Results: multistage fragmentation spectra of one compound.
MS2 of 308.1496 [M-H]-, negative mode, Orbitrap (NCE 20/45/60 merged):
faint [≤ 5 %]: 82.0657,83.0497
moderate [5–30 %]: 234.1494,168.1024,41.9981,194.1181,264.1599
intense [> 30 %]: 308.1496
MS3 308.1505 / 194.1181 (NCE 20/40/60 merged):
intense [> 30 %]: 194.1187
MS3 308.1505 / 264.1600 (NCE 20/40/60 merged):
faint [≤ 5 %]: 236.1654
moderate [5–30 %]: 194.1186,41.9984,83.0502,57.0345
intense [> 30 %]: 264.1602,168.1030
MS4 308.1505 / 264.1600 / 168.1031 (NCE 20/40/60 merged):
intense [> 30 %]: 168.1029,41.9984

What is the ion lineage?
C16H22NO5-, minus C5H6O3 gives C11H16NO2-
C16H22NO5-, minus CO2 gives C15H22NO3-, minus C6H8O gives C9H14NO2-
Formula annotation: C16H23NO5. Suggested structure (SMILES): O=C(O)C12COCC1CN(C(=O)C1(C3CC3)CCOCC1)C2.
